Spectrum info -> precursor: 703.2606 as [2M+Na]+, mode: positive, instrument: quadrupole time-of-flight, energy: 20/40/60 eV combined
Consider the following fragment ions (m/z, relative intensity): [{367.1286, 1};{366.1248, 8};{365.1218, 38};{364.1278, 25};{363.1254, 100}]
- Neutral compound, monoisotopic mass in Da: 340.1354
- Formula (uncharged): C17H22ClFN2O2
- Molecular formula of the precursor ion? C34H44Cl2F2N4NaO4+
